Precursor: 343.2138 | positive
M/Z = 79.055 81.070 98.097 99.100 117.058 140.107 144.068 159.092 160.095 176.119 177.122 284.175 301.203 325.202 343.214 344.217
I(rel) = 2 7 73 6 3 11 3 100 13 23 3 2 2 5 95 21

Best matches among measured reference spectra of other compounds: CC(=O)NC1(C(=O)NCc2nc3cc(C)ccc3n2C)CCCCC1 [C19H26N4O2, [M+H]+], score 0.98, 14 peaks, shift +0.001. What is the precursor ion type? [M+NH4]+. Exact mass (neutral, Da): 325.1790. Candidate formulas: C17H28NO3P (-2.2 ppm), C10H25FN7O2P (+2.6 ppm), C19H23N3O2 (+2.9 ppm), C14H29FNO4P (-5.7 ppm), C24H23N (-9.5 ppm); 27 CHNOPSFCl formulas within 10 ppm. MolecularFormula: C19H23N3O2. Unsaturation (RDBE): 10. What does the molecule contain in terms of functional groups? lactam; tertiary amine; benzene ring; piperidine. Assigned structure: CN1CCC2(CCN(Cc3cc(-c4ccccc4)on3)CC2)C1=O. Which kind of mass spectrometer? Bruker timsTOF Pro 2. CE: stepped 20/40/60 eV. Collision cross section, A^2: 185.4.
